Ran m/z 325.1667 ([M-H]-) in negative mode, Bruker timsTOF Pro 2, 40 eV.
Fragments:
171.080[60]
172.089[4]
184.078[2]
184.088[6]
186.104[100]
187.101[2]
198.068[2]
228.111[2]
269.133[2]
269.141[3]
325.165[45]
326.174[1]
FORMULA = C18H22N4O2
RDBE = 10
SMILES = Cc1ccccc1-c1cc(NC(=O)CN2CCCCC2=O)n(C)n1
